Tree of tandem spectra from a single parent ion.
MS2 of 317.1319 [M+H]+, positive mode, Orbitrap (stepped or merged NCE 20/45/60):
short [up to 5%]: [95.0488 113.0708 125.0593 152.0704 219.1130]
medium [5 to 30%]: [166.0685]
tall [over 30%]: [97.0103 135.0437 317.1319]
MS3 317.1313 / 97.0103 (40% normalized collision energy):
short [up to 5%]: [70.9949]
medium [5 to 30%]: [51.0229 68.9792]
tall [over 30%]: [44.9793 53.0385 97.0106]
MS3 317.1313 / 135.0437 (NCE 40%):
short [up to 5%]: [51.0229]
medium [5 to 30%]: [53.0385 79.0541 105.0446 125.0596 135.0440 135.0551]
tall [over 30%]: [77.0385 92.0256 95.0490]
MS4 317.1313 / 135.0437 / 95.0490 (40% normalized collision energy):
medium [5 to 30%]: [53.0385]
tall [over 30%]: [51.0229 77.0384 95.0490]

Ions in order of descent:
C17H21N2O2S+, minus C12H16N2O2 gives C5H5S+
C17H21N2O2S+, minus C9H14N2S gives C8H7O2+, minus C2O gives C6H7O+
Based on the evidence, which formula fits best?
C17H20N2O2S
Resolved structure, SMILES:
COc1ccc(C(=O)NC2CCN(Cc3ccsc3)C2)cc1
